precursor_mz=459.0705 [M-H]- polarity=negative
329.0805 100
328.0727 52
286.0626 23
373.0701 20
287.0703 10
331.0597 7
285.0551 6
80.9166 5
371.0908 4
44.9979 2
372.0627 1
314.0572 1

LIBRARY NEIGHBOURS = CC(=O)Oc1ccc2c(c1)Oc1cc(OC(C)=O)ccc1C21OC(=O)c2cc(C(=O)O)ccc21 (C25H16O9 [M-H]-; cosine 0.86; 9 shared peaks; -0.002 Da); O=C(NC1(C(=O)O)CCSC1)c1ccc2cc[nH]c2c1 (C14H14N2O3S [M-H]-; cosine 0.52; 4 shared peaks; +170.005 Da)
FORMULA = C25H16O9
PRECURSOR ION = C25H15O9-
FRAGMENTS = 373.0701 C22H13O6-, 329.0805 C21H13O4-, 328.0727 C21H12O4-
SMILES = CC(=O)Oc1ccc2c(c1)Oc1cc(OC(C)=O)ccc1C21OC(=O)c2ccc(C(=O)O)cc21
NAME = 6-Carboxyfluorescein diacetate
INSTRUMENT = Orbitrap ID-X
COLLISION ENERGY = NCE 30
